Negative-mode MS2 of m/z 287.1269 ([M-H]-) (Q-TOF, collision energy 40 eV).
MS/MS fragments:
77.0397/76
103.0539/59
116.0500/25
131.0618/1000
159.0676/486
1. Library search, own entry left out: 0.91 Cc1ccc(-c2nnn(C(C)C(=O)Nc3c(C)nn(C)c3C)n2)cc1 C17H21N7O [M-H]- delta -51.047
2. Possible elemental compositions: C12H20F4O3 (-2.4 ppm), C13H16N6O2 (+2.4 ppm), C18H18F2O (+5.6 ppm), C8H16F4N6O (+7.0 ppm), C10H20N6O2S (-9.3 ppm); 25 CHNOPSFCl formulas within 10 ppm
3. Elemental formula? C13H16N6O2
4. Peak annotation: 159.0676 C8H7N4-; 77.0397 C6H5-
5. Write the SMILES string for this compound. CNC(=O)NC(=O)CCn1nnc(-c2ccccc2C)n1
6. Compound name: 3-methyl-1-{3-[5-(2-methylphenyl)-2H-1,2,3,4-tetrazol-2-yl]propanoyl}urea
